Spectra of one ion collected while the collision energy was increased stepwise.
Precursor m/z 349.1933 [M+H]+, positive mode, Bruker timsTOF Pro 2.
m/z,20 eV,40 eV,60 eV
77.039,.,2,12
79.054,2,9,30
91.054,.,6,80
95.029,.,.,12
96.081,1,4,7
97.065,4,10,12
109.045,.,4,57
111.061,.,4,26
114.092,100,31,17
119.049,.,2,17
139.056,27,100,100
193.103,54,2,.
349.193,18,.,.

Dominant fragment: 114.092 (C6H12NO+) at low energy, 139.056 (C8H8FO+) at high energy.
Question: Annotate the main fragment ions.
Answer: 193.103 C12H14FO+; 139.056 C8H8FO+; 119.049 C8H7O+; 114.092 C6H12NO+; 111.061 C7H8F+; 109.045 C7H6F+; 97.065 C6H9O+; 95.029 C6H4F+
Question: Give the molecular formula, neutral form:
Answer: C19H25FN2O3
Question: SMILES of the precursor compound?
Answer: CC(NC(=O)NC1CC2CCC1O2)c1ccc(OCC2CC2)c(F)c1
Question: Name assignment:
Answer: 1-{1-[4-(cyclopropylmethoxy)-3-fluorophenyl]ethyl}-3-{7-oxabicyclo[2.2.1]heptan-2-yl}urea
